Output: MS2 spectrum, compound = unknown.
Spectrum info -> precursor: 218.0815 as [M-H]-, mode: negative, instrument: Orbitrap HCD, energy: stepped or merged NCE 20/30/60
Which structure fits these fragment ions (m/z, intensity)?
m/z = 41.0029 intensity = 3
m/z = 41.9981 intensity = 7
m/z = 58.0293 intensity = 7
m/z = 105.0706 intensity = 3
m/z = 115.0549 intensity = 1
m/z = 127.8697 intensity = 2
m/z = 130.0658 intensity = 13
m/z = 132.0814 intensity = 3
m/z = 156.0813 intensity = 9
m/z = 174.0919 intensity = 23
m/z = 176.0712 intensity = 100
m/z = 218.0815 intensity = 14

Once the [M-H]- adduct is accounted for, M = 218.0815 + 1.0073 = 219.0888 Da.
Formula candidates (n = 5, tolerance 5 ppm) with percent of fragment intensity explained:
C7H14ClN5O +0.4 ppm, 69%
C6H14N5O2P +1.2 ppm, 80%
C7H13F4NO2 +2.4 ppm, 4%
C12H13NO3 -3.5 ppm, 99%
C12H13NO3 explains m/z 156.0813 as C11H10N-, a fragment for which C6H14N5O2P has no subformula.
Of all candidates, C12H13NO3 explains the product ions best (-3.5 ppm, RDBE 7).
Breaking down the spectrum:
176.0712 C10H10NO2-, loss of ketene (C2H2O)
174.0919 C11H12NO-, loss of carbon dioxide (CO2)
156.0813 C11H10N-, loss of CH2O3
130.0658 C9H8N-, loss of C3H4O3
58.0293 C2H4NO-, loss of C10H8O2
Substructures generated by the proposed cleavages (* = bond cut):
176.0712 *N1Cc2ccccc2CC1C(=O)O
174.0919 *C1Cc2ccccc2CN1C(C)=O
130.0658 *C1Cc2ccccc2CN1*
58.0293 *N(*)C(C)=O
Conclusion: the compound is CC(=O)N1Cc2ccccc2CC1C(=O)O, formula C12H13NO3.
